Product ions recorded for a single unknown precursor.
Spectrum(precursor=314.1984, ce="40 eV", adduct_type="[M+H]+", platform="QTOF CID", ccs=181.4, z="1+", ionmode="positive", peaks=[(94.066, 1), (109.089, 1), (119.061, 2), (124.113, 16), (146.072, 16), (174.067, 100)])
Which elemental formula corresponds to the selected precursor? C17H24N5O+. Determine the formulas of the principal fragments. 174.067 C9H8N3O+; 146.072 C8H8N3+; 124.113 C8H14N+. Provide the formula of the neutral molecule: C17H23N5O. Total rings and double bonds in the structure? 9. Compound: N-(1-cyclopropyl-4-methylpyrrolidin-3-yl)-1,3-dimethyl-1H-pyrazolo[3,4-b]pyridine-5-carboxamide. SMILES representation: C1(C)CN(C2CC2)CC1NC(=O)c1cnc2c(c1)c(C)nn2C.
